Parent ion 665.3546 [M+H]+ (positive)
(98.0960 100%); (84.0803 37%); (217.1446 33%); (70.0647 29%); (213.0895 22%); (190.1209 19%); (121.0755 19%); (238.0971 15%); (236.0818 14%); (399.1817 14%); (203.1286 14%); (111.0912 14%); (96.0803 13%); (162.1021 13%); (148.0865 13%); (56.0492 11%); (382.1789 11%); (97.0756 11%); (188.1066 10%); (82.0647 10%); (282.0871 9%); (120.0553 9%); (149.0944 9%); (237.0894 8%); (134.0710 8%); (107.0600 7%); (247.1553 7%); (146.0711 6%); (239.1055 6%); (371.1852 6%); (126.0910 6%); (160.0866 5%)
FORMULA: C37H44N8O4
FRAGMENTS: 217.1446 C12H17N4+; 190.1209 C10H14N4+; 98.0960 C6H12N+; 84.0803 C5H10N+; 70.0647 C4H8N+
RDBE: 20
CLASS: Diazinanes / Piperazines
SMILES: CC1CN(C2COC2)CCN1c1ccc(Nc2cc(-c3ccnc(N4CCn5c(cc6c5CC(C)(C)C6)C4=O)c3CO)cn(C)c2=O)nc1
NAME: Fenebrutinib
INSTRUMENT: Orbitrap ID-X
COLLISION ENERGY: 60% (normalized)
